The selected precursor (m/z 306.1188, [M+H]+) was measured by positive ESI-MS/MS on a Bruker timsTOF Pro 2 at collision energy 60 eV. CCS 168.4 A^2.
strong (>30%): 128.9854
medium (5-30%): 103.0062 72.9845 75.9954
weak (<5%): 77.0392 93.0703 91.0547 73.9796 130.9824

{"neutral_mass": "305.1106", "precursor_ion": "C13H19ClF2N3O+", "fragments": "128.9854 C4H2ClN2O+, 103.0062 C3H4ClN2+, 93.0703 C7H9+, 91.0547 C7H7+", "formula": "C13H18ClF2N3O", "rdbe": "5", "groups": "amide, pyrazole, aryl chloride", "smiles": "CCn1ncc(Cl)c1C(=O)NC1(C(F)F)CCCCC1"}
